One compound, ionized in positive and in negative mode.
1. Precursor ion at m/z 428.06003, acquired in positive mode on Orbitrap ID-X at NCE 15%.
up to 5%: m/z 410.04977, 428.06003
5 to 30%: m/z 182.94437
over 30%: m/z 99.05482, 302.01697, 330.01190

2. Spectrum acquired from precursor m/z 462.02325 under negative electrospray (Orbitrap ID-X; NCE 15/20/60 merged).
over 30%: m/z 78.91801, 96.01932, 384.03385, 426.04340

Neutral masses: 427.0528 from 428.06003 as [M+H]+; 427.0538 from 462.02325 as [M+Cl]-.
{"formula": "C20H18BrN3O3", "fragments": "from the [M+Cl]- precursor, 384.03385 C18H15BrN3O2-", "smiles": "C(Cc1ccccc1)(NC(=O)c1cccc(Br)c1)C(=O)Nc1cc(C)on1"}
